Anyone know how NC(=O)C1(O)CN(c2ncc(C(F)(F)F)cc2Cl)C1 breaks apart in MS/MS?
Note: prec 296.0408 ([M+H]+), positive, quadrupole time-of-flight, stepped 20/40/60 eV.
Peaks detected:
146.0221:12[C6H3F3N+] 159.9767:13 179.9829:34[C6H2ClF3N+] 181.9986:8[C6H4ClF3N+] 197.0101:7[C8H6ClN2O2+] 209.0095:100[C7H5ClF3N2+] 223.0252:21[C8H7ClF3N2+] 251.0200:100[C9H7ClF3N2O+] 296.0414:84[C10H10ClF3N3O2+]
CCS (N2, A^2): 157.8
